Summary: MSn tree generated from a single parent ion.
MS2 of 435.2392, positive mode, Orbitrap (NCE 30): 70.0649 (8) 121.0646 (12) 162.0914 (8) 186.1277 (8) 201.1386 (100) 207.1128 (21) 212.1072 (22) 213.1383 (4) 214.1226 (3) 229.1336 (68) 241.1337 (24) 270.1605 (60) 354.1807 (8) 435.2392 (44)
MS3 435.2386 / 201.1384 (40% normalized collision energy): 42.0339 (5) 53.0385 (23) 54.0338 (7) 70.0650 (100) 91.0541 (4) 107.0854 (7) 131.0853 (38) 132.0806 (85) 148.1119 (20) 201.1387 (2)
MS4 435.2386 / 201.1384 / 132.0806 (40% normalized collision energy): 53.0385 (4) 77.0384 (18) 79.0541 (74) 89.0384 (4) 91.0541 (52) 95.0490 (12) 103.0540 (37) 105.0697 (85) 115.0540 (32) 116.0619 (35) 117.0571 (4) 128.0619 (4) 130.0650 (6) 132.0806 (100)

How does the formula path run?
C25H31N4O3+, minus C12H14N2O3 gives C13H17N2+, minus C4H7N gives C9H10N+
Adduct: [M+H]+
Formula: C25H30N4O3
Class: Carboxylic acids and derivatives
Smiles: COc1cccc(CNC(=O)CN2CCC3(CC2)N=C(c2ccc(C)c(C)c2)C(=O)N3)c1
